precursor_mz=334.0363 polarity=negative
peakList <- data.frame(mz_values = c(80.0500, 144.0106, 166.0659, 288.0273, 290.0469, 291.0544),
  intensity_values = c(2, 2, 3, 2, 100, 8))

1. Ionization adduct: [M-H]-
2. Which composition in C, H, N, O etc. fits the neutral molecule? C13H12F3NO4S
3. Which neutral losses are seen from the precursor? CO2 (carbon dioxide) to 290.0469
4. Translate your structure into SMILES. O=C(O)c1ccc(C(F)(F)F)cc1S(=O)(=O)NC1C=CCC1
5. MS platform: Bruker timsTOF Pro 2
6. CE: 20 eV
7. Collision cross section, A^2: 165.6
